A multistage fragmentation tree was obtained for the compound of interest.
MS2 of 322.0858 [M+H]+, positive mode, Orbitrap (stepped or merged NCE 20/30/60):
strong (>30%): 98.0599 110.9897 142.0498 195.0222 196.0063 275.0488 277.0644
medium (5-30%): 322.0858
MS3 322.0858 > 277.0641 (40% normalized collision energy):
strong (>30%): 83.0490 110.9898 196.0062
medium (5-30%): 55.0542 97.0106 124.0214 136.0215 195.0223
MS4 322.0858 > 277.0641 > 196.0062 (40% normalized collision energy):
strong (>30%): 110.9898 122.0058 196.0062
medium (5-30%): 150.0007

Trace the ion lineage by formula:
C14H16N3O4S+ -(CH3NO)-> C13H13N2O3S+
Q: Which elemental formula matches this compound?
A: C14H15N3O4S
Q: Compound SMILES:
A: C1CN(C(=O)c2cc(-c3cccs3)on2)CCC1(O)C(N)=O
